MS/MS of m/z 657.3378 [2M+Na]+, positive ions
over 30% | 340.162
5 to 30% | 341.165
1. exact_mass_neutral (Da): 317.1739
2. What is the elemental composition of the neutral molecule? C17H23N3O3
3. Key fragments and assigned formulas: 340.162 C17H23N3NaO3+
4. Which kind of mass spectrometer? Bruker timsTOF Pro 2
5. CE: 20 eV
6. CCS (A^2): 225.3
